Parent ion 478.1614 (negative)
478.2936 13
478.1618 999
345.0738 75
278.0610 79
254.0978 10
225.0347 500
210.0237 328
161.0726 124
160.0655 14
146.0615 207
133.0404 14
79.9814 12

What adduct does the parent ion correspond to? [M-H]-
What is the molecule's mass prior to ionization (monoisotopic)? 479.1679
Formula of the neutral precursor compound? C26H26FN3O3S
Precursor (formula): C26H25FN3O3S-
Peak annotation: 210.0237 C9H8NO3S-; 146.0615 C9H8NO-
Structure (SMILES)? O=C1CCc2cc(S(=O)(=O)NC3CN(Cc4ccccc4)CC3c3ccc(F)cc3)ccc2N1
What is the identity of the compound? rac-N-[(3R,4S)-1-benzyl-4-(4-fluorophenyl)pyrrolidin-3-yl]-2-oxo-1,2,3,4-tetrahydroquinoline-6-sulfonamide
Instrument: Bruker timsTOF Pro 2
CE: stepped 20/40/60 eV
CCS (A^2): 216.9
